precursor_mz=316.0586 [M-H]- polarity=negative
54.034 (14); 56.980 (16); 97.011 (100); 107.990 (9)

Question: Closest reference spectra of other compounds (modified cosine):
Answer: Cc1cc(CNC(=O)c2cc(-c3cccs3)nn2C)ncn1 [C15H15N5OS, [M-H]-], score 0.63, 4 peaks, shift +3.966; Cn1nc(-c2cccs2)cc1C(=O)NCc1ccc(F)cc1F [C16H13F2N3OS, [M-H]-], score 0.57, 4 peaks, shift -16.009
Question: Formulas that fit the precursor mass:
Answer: C9H14F3N3O4S (+0.5 ppm), C15H15N3OS2 (+0.7 ppm), C12H8FN7O3 (-4.4 ppm); 32 CHNOPSFCl formulas within 5 ppm
Question: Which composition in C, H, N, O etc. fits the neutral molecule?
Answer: C15H15N3OS2
Question: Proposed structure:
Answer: Cc1csc(C(=O)NCc2cc(-c3cccs3)nn2C)c1
Question: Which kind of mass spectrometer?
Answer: Orbitrap ID-X
Question: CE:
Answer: 60% (normalized)
